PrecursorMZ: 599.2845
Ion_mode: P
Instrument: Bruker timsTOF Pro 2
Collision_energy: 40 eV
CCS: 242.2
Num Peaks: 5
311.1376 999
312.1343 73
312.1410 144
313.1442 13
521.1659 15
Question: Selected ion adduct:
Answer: [2M+Na]+
Question: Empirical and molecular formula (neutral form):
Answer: C16H20N2O3
